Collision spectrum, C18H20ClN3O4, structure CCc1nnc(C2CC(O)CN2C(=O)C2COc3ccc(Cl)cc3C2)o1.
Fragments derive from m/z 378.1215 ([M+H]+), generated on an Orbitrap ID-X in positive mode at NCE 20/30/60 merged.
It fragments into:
strong (>30%): 86.0598 [C4H8NO+] 68.0492 [C4H6N+]
medium (5-30%): 99.0550 [C4H7N2O+] 184.1080 [C8H14N3O2+] 139.0308 [C8H8Cl+] 167.0258 [C9H8ClO+] 378.1211 [C18H21ClN3O4+] 103.0539 [C8H7+] 132.0568
weak (<5%): 58.0649 [C3H8N+] 280.0738 [C14H15ClNO3+]
